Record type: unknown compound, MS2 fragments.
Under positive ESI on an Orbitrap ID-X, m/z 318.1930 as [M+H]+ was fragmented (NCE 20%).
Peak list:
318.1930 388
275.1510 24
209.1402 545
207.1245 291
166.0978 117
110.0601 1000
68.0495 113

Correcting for [M+H]+, the parent compound comes out at 318.1930 - 1.0073 = 317.1857 Da.
Within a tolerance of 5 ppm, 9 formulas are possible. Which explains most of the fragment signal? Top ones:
C16H23N5O2 +1.7 ppm, 100%
C16H31NOS2 +3.2 ppm, 94%
C14H28N3O3P -3.5 ppm, 100%
Parsimony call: C16H23N5O2 (+1.7 ppm, RDBE 8) beats C14H28N3O3P, which covers the fragments equally but needs more heteroatom kinds.
Fragment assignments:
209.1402 C10H17N4O+, loss of C6H7NO
207.1245 C10H15N4O+, loss of C6H9NO
166.0978 C8H12N3O+, loss of C8H12N2O
110.0601 C6H8NO+, loss of C10H16N4O
68.0495 C4H6N+, loss of C12H18N4O2
Fragments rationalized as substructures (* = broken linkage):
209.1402 *N1CCN(c2nc(C)cc(OC)n2)CC1
207.1245 *N1CCN(c2nc(C)cc(OC)n2)CC1
110.0601 *Cc1c(C)noc1C
Solution: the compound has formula C16H23N5O2 and SMILES COc1cc(C)nc(N2CCN(Cc3c(C)noc3C)CC2)n1.
